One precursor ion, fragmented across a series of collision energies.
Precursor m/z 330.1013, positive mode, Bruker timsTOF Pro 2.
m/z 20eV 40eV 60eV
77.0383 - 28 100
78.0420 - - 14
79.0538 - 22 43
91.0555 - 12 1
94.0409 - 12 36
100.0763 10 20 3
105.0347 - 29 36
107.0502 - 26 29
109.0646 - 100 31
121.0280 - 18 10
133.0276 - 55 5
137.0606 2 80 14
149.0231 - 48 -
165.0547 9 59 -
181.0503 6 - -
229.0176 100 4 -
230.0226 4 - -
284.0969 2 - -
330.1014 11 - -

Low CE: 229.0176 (C9H9O5S+) most intense. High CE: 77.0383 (C6H5+) most intense.
adduct	[M+H]+
fragments	229.0176 C9H9O5S+; 165.0547 C9H9O3+; 149.0231 C8H5O3+; 137.0606 C8H9O2+; 133.0276 C8H5O2+; 121.0280 C7H5O2+; 109.0646 C7H9O+; 107.0502 C7H7O+
formula	C14H19NO6S
smiles	COc1ccc(S(=O)(=O)N2CCOCC2C)cc1CC(=O)O
